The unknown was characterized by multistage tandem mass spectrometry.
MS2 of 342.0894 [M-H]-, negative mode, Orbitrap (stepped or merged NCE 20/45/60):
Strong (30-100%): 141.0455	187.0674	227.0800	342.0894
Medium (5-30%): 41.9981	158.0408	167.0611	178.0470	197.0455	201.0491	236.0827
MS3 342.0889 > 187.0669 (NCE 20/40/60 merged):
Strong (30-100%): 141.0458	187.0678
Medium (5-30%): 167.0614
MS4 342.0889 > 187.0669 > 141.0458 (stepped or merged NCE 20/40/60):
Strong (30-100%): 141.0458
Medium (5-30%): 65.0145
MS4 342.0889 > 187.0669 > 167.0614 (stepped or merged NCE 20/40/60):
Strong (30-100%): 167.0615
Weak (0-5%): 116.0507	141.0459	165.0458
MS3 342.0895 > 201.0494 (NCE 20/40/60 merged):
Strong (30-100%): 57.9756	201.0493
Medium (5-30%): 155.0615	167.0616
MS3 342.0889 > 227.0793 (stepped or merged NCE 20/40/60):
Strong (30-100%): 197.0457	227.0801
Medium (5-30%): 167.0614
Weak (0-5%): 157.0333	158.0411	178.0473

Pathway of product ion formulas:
C15H15F3N3OS- -(C4H7F2NOS)-> C11H8FN2- -(C2H3F)-> C9H5N2-
C15H15F3N3OS- -(C4H7F2NOS)-> C11H8FN2- -(FH)-> C11H7N2-
C15H15F3N3OS- -(C4H5NOS)-> C11H10F3N2-
{"formula": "C15H16F3N3OS", "smiles": "O=C(NCCc1c(C(F)(F)F)[nH]c2ccccc12)C1CSCN1"}
